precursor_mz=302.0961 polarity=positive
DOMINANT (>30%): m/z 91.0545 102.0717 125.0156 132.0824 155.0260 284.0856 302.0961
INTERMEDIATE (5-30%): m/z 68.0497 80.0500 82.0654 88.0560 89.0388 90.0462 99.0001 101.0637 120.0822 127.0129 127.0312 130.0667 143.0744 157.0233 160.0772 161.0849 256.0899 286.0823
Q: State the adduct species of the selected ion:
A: [M+H]+
Q: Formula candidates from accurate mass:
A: C15H12F5N (-0.6 ppm), C11H18ClF2NO4 (-1.4 ppm), C14H17ClFNO3 (+2.4 ppm), C13H20NO3PS (-4.4 ppm), C11H15N3O7 (-7.2 ppm); 44 CHNOPSFCl formulas within 10 ppm
Q: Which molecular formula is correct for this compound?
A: C14H17ClFNO3
Q: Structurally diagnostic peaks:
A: 125.0156 = chlorobenzyl
Q: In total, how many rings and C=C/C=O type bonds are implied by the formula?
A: 6
Q: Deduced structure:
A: Cc1cc(OCC(=O)N2CC(F)CC2CO)ccc1Cl
Q: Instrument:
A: Bruker timsTOF Pro 2
Q: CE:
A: stepped 20/40/60 eV
Q: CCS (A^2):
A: 170.0
